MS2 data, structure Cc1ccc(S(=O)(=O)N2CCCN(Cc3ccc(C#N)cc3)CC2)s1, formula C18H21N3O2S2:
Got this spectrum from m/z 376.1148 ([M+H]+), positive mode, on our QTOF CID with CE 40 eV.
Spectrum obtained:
Medium (5-30%): 98.0842 [C5H10N2+] 99.0917 [C5H11N2+] 145.0764 [C9H9N2+] 160.9733 [C5H5O2S2+] 171.0923 [C11H11N2+] 173.1078 [C11H13N2+]. Strong (>30%): 116.0500 [C8H6N+].
CCS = 189.3
